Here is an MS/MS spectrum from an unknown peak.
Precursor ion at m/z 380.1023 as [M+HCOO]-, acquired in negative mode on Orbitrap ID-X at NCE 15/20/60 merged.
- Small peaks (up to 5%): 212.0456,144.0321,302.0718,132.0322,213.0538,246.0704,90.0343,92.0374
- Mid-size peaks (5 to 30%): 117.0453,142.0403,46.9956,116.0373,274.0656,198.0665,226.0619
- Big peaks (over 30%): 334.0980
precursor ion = C15H18N5O5S-
formula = C14H17N5O3S
rdbe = 9
groups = ester, amide, methoxy, thioether, benzene ring
smiles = c1cc(-n2cnnn2)ccc1C(=O)NC(CCSC)C(=O)OC
